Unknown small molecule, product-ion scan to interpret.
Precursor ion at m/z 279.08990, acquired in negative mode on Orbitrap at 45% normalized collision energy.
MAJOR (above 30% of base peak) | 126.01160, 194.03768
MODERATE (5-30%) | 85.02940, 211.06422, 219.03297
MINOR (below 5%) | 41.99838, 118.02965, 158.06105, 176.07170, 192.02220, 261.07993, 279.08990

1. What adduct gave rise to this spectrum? [M-H]-
2. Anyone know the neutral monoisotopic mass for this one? 280.0979
3. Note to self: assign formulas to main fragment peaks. 211.06422 C10H12ClN2O-, 194.03768 C10H9ClNO-, 126.01160 C6H5ClN-
4. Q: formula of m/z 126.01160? C6H5ClN-
5. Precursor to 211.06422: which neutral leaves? C4H4O
6. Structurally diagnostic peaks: 41.99838 = cyanate
7. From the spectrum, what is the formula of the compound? C14H17ClN2O2
8. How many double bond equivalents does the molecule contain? 7
9. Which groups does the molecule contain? amide, benzene ring, aryl chloride
10. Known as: 4-chloro-2-cyclopropaneamido-N-(propan-2-yl)benzamide
11. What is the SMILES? CC(C)NC(=O)c1ccc(Cl)cc1NC(=O)C1CC1
